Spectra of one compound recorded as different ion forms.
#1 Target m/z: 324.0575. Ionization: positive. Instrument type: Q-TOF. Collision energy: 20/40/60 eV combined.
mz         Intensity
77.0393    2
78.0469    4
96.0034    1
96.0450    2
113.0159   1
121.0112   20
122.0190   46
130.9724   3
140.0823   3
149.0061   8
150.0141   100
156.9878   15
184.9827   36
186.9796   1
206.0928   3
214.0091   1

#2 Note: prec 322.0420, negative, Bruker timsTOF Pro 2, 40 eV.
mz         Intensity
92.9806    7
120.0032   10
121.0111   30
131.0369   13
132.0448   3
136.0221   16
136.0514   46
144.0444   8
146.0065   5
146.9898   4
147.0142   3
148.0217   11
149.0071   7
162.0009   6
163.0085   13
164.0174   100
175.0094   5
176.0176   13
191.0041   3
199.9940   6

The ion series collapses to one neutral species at 323.0502 from 324.0575 as [M+H]+; 323.0493 from 322.0420 as [M-H]-.
Proposed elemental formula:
C14H14ClN3O2S
Product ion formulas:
from the [M+H]+ precursor, 184.9827 C8H6ClOS+, 156.9878 C7H6ClS+, 149.0061 C8H5OS+, 122.0190 C7H6S+, 121.0112 C7H5S+
Canonical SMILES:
O=C(NCc1nc(C2CC2)no1)C1CC1c1ccc(Cl)s1
Which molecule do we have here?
(1R,2R)-2-(5-chlorothiophen-2-yl)-N-[(3-cyclopropyl-1,2,4-oxadiazol-5-yl)methyl]cyclopropane-1-carboxamide
